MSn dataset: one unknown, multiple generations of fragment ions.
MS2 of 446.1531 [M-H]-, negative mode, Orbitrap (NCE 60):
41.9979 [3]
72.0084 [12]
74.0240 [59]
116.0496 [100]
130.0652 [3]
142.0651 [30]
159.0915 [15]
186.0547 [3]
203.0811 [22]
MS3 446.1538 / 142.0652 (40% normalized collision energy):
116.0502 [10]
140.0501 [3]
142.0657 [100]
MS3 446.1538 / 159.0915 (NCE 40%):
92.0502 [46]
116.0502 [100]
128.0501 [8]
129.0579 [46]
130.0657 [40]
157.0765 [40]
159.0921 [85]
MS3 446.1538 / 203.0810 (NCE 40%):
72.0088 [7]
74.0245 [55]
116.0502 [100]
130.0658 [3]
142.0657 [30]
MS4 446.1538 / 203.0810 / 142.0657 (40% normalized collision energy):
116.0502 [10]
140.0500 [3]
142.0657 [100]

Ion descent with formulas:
C25H24N3O3S-, minus C15H13NO3S gives C10H11N2-
C25H24N3O3S-, minus C14H13NOS gives C11H11N2O2-, minus CH3NO2 gives C10H8N-
1. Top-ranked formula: C25H25N3O3S
2. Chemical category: Organic acids and derivatives / Carboxylic acids and derivatives
3. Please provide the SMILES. c1cc(-c2nc(CC(=O)NC(Cc3c[nH]c4ccccc34)C(=O)O)cs2)ccc1C(C)C
